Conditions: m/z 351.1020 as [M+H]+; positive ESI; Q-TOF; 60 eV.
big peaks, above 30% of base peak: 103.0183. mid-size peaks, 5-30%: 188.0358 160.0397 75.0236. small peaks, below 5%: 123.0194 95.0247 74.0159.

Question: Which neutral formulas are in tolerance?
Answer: C16H18N2O5S (+3.1 ppm), C14H21ClFN2O3P (-4.3 ppm), C17H11FN6O2 (+5.6 ppm); 113 CHNOPSFCl formulas within 10 ppm
Question: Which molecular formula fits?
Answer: C16H18N2O5S
Question: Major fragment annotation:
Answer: 188.0358 C10H6NO3+; 160.0397 C9H6NO2+; 103.0183 C7H3O+; 75.0236 C6H3+; 74.0159 C6H2+
Question: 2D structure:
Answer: O=C(c1ccc2c(c1)C(=O)N(C)C2=O)N1CCCC(S(C)(=O)=O)C1
